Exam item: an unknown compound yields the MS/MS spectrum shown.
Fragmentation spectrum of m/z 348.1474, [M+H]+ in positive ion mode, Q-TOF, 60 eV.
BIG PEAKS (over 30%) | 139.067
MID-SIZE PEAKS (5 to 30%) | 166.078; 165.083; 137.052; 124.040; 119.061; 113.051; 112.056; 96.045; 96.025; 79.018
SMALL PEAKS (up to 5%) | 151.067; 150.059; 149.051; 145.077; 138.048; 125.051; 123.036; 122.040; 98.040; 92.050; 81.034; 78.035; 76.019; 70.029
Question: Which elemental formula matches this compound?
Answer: C16H18FN5O3
Question: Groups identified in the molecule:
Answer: amide, aniline nitrogen, urea, pyridine, piperazine, furan, aryl fluoride
Question: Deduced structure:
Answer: NC(=O)c1ccc(CNC(=O)N2CCN(c3ncccc3F)CC2)o1
Question: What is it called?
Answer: N-[(5-carbamoylfuran-2-yl)methyl]-4-(3-fluoropyridin-2-yl)piperazine-1-carboxamide
